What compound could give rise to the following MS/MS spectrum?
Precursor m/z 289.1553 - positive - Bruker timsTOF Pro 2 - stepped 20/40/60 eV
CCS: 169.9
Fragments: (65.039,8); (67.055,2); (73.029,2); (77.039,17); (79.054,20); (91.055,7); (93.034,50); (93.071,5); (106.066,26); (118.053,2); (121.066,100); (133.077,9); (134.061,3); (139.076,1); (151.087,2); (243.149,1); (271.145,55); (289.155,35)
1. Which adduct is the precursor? [M+H]+
2. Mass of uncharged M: 288.1474
3. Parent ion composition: C16H21N2O3+
4. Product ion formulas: 271.145 C16H19N2O2+, 133.077 C8H9N2+, 121.066 C8H9O+, 106.066 C7H8N+, 93.034 C6H5O+, 79.054 C6H7+, 77.039 C6H5+, 65.039 C5H5+
5. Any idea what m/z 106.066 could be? C7H8N+
6. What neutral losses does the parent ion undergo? H2O (water) to 271.145
7. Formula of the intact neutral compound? C16H20N2O3
8. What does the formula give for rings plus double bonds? 8
9. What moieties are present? carboxylic acid, amide, pyridine
10. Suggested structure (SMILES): CCc1cccc(C(=O)NC2C3CCC(C3)C2C(=O)O)n1
11. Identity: rac-(1R,2S,3R,4S)-3-(6-ethylpyridine-2-amido)bicyclo[2.2.1]heptane-2-carboxylic acid
